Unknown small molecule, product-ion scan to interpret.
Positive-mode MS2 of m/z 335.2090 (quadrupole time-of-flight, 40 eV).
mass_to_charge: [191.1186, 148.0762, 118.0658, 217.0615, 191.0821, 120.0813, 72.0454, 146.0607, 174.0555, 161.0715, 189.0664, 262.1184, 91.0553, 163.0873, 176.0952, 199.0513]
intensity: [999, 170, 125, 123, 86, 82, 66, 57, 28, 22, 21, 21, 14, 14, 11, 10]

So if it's [M+H]+, the molecule itself is 335.2090 - 1.0073 = 334.2017 Da.
The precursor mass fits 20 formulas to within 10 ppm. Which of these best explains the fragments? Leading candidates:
C17H26N4O3 +3.7 ppm, 87%
C11H27N8O2P +6.8 ppm, 14%
C10H23FN10O2 +8.3 ppm, 61%
C22H26N2O -8.3 ppm, 80%
C14H28ClFN6 -9.2 ppm, 66%
For C17H26N4O3, m/z 191.0821 corresponds to C10H11N2O2+; C22H26N2O offers no such fragment.
Fragment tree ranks C17H26N4O3 first (+3.7 ppm, RDBE 7).
Which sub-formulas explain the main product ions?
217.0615 C11H9N2O3+, loss of C6H18N2
191.1186 C11H15N2O+, loss of C6H12N2O2
191.0821 C10H11N2O2+, loss of C7H16N2O
148.0762 C9H10NO+, loss of C8H17N3O2
120.0813 C8H10N+, loss of C9H17N3O3
118.0658 C8H8N+, loss of C9H19N3O3
72.0454 C3H6NO+, loss of C14H21N3O2
The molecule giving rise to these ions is Cc1ccc(C(=O)N(C)C)cc1NCC(=O)NC(=O)NC(C)(C)C (C17H26N4O3).
